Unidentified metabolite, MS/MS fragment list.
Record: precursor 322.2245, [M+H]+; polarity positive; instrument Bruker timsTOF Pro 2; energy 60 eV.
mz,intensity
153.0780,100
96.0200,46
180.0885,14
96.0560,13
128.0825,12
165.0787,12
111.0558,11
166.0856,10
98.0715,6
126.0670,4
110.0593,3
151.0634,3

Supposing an [M+H]+ ion, M works out to 322.2245 - 1.0073 = 321.2172 Da.
Even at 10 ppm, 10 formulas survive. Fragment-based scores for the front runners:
C13H28FN5O3 -1.2 ppm, 78%
C16H27N5O2 +2.3 ppm, 100%
C14H32N3O3P -2.8 ppm, 63%
C11H28ClN9 +5.0 ppm, 82%
The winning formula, C16H27N5O2, shows a +2.3 ppm deviation and RDBE 6.
Proposed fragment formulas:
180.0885 C7H10N5O+, loss of C9H18O
165.0787 C7H9N4O+, loss of C9H19NO
153.0780 C6H9N4O+, loss of C10H19NO
96.0560 C4H6N3+, loss of C12H22N2O2
96.0200 C3H2N3O+, loss of C13H26N2O
Product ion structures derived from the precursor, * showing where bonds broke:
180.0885 *NCc1nnc2n1CCN(C)C2=O
165.0787 *Cc1nnc2n1CCN(C)C2=O
153.0780 *c1nnc2n1CCN(C)C2=O
Annotation: CCCCC(CC)CC(=O)NCc1nnc2n1CCN(C)C2=O, C16H27N5O2
